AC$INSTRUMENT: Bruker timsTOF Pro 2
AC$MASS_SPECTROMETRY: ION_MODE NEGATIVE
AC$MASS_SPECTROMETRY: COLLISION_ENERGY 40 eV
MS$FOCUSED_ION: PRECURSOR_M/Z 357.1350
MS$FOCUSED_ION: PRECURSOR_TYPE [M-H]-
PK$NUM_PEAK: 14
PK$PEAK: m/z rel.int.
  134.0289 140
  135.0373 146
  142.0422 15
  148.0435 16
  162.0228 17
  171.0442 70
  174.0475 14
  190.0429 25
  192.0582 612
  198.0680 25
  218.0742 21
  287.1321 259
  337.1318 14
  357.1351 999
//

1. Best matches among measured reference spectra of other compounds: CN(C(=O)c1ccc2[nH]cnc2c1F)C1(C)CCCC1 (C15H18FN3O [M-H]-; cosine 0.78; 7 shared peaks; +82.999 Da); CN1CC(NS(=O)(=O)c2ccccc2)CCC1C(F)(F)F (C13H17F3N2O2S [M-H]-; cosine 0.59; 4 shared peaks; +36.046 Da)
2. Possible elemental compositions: C16H18F4N4O (+1.7 ppm), C17H27Cl2F3 (-5.3 ppm), C8H19F5N6O4 (+9.7 ppm); 82 CHNOPSFCl formulas within 10 ppm
3. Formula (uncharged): C16H18F4N4O
4. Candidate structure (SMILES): CN(C(=O)c1ccc2[nH]cnc2c1F)C1CCN(CC(F)(F)F)CC1
